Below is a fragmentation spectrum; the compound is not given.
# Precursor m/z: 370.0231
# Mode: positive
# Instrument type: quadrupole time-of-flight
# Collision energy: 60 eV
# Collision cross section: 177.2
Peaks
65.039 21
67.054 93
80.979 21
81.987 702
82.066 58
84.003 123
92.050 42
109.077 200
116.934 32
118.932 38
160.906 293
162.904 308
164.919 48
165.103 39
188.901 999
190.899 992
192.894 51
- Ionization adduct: [M+H]+
- What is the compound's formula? C14H16BrN3O2S
- Report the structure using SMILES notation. CCc1nc(C2(NC(=O)c3csc(Br)c3)CCCC2)no1
